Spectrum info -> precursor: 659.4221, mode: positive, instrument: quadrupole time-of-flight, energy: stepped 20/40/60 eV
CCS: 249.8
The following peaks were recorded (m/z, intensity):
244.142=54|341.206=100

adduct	[2M+Na]+
neutral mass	318.2168
formula	C16H26N6O
precursor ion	C32H52N12NaO2+
smiles	CC(C)n1ccnc1CN1CCCC(O)(Cc2nncn2C)C1
